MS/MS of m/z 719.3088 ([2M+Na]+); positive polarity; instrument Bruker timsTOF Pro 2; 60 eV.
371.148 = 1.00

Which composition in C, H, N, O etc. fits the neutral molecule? C20H20N4O2
Fragmentation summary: 371.148 C20H20N4NaO2+
